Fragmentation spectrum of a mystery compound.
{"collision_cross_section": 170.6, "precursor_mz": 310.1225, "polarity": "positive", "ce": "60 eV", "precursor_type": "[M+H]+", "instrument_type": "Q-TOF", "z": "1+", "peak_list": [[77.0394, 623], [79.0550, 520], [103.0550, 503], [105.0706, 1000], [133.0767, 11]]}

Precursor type [M+H]+; M(neutral) = 310.1225 - 1.0073 = 309.1152 Da.
Taking C14H19N3O3S from the 38 candidates at 10 ppm (+1.7 ppm error, RDBE 7).
Top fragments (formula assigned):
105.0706 C8H9+, loss of C6H11N3O3S
103.0550 C8H7+, loss of C6H13N3O3S
77.0394 C6H5+, loss of C8H15N3O3S; phenyl
Assign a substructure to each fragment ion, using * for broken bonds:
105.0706 *c1ccc(C)c(C)c1
103.0550 *c1ccc(C)c(C)c1
Verdict: CCc1noc(CN(C)S(=O)(=O)c2ccc(C)c(C)c2)n1 (formula C14H19N3O3S).
